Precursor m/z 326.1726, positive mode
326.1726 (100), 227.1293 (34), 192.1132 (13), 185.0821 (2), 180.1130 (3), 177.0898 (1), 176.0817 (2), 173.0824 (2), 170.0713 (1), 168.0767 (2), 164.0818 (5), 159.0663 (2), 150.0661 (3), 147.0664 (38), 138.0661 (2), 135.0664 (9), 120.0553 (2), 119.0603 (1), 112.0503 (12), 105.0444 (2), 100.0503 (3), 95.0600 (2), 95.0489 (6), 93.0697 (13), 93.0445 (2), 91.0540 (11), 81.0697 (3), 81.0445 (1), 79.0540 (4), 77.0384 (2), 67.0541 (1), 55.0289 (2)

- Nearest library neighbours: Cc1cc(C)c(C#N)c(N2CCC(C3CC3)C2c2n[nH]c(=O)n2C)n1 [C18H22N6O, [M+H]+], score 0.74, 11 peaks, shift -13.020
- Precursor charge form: [M+H]+
- Which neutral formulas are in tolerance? C16H19N7O (+0.7 ppm), C14H28ClNO5 (-0.9 ppm), C13H20FN7O2 (-2.9 ppm), C21H21F2N (+3.4 ppm), C15H32ClNS2 (-3.5 ppm); 18 CHNOPSFCl formulas within 5 ppm
- Formula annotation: C16H19N7O
- Best-matching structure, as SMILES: Cn1c(C2C(C3CC3)CCN2c2ncnn3cccc23)n[nH]c1=O
- Instrument: Orbitrap ID-X
- CE: stepped or merged NCE 20/45/60
